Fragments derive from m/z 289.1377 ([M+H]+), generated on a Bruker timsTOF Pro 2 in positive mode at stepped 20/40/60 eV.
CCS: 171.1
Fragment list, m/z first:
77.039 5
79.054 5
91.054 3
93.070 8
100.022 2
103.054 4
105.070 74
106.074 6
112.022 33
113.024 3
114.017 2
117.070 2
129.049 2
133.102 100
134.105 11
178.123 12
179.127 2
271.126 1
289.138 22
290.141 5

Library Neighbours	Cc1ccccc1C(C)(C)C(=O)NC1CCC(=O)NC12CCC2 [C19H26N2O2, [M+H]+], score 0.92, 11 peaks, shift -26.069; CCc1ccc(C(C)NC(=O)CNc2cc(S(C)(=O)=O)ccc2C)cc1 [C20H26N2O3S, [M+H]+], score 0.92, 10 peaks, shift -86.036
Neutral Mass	288.1296
Candidate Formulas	C13H21FN2O2S (-1.2 ppm), C16H20N2OS (+2.7 ppm), C8H16F4N6O (-6.1 ppm), C8H17ClN10 (-7.6 ppm); 29 CHNOPSFCl formulas within 10 ppm
Formula	C16H20N2OS
Diagnostic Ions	77.039 = phenyl
Smiles	Cc1ccc(C(C)(C)C(=O)NCCc2nccs2)cc1
